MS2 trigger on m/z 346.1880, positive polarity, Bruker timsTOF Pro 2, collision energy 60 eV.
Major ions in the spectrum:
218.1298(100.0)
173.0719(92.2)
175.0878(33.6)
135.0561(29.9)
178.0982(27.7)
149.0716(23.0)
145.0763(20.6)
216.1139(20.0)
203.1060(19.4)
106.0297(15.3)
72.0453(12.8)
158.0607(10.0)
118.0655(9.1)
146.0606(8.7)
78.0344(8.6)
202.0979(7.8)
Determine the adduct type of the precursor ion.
[M+H]+
What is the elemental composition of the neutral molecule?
C17H23N5O3
Translate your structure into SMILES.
CCn1cc(OC2CN(c3ccc(C(=O)N(C)C)cn3)CC2O)cn1
Record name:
6-[(3R,4R)-3-[(1-ethyl-1H-pyrazol-4-yl)oxy]-4-hydroxypyrrolidin-1-yl]-N,N-dimethylpyridine-3-carboxamide
